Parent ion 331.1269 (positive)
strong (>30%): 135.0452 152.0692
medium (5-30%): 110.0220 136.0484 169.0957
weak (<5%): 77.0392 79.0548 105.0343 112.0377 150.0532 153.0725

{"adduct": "[M+H]+", "candidate_formulas": "C15H17F3N2O3 (+1.5 ppm), C18H19FN2OS (-1.8 ppm), C11H24FN2O4PS (+5.4 ppm), C18H14N6O (-10.0 ppm); 65 CHNOPSFCl formulas within 10 ppm", "formula": "C15H17F3N2O3", "fragments": "169.0957 C6H12F3N2+; 152.0692 C6H9F3N+; 110.0220 C3H3F3N+", "smiles": "O=C(Cc1ccc2c(c1)OCO2)NC1CCN(CC(F)(F)F)C1", "instrument": "Bruker timsTOF Pro 2", "collision_energy": "40 eV", "ccs": "174.1"}
